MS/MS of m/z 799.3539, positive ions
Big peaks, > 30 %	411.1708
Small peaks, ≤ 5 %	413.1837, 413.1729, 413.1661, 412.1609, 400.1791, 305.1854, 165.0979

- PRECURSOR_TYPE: [2M+Na]+
- Which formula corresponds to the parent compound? C21H28N2O3S
- State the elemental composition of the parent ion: C42H56N4NaO6S2+
- What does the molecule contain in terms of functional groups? amide; methoxy; tertiary amine; benzene ring; thiophene
- Enter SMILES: COc1cc2c(cc1OC)C(c1cccs1)N(CC(=O)NCC(C)C)CC2
- Which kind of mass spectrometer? Bruker timsTOF Pro 2
- Which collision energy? 60 eV
- Collision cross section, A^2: 279.1
